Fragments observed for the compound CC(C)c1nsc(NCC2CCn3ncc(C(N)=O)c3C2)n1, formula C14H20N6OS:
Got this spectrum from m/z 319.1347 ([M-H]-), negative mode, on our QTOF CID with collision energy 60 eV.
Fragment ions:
High, over 30%: [133.0788 [C8H9N2-], 176.0841 [C9H10N3O-], 121.0771 [C7H9N2-]]
Mid, 5 to 30%: [158.0714 [C9H8N3-], 158.0749 [C6H12N3S-], 123.0435, 164.0825 [C8H10N3O-], 107.0604 [C6H7N2-]]
